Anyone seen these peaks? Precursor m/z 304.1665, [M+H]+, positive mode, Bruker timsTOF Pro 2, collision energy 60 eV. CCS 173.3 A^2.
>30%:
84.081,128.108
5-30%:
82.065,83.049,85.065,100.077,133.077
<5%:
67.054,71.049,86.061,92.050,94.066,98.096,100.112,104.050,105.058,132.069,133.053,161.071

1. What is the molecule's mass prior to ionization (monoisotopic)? 303.1583
2. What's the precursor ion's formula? C16H22N3O3+
3. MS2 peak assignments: 133.077 C8H9N2+, 128.108 C7H14NO+, 84.081 C5H10N+
4. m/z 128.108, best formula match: C7H14NO+
5. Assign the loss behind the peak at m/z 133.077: C8H13NO3
6. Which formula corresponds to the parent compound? C16H21N3O3
7. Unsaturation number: 8
8. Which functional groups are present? amide, lactam, tertiary amine, benzene ring
9. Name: 4-{2-[methyl({[(2S)-oxolan-2-yl]methyl})amino]acetyl}-1,2,3,4-tetrahydroquinoxalin-2-one
10. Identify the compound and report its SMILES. CN(CC(=O)N1CC(=O)Nc2ccccc21)CC1CCCO1
